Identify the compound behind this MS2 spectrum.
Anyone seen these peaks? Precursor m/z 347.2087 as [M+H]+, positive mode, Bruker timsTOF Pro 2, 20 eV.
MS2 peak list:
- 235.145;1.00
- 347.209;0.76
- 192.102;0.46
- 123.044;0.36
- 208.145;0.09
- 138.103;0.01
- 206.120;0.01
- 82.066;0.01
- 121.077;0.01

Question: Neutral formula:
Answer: C18H26N4O3
Question: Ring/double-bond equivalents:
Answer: 8
Question: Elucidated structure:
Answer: Cc1cc(C(=O)NC2CCN(Cc3noc(C(C)C)n3)CC2)c(C)o1
